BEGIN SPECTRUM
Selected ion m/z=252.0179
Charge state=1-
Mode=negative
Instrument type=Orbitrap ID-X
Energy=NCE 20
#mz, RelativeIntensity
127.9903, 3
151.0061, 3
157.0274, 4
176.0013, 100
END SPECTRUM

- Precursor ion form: [M-H]-
- What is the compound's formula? C10H8ClN3O3
- What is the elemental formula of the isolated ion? C10H7ClN3O3-
- Main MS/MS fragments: 176.0013 C8H3ClN3-, 157.0274 C8H3N3O-
- Structure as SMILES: COc1cc(C(=O)O)n(-c2ncccc2Cl)n1
